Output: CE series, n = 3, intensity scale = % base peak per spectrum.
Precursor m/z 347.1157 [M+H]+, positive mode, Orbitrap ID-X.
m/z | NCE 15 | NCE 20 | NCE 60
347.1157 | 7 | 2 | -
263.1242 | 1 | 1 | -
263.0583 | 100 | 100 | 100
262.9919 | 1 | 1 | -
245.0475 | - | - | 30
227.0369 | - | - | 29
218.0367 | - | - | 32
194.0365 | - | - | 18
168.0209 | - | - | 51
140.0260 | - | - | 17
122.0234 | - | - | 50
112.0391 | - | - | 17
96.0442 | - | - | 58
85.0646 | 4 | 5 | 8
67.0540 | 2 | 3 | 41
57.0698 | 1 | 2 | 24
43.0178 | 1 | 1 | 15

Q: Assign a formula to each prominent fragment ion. 263.0583 C13H12ClN2O2+; 245.0475 C13H10ClN2O+; 227.0369 C13H8ClN2+; 168.0209 C8H7ClNO+; 140.0260 C7H7ClN+; 122.0234 C6H4NO2+; 96.0442 C5H6NO+; 67.0540 C5H7+. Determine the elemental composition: C18H19ClN2O3. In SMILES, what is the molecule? Cc1ccc(Cl)cc1NC(=O)c1ccc(OC2CCOCC2)nc1.
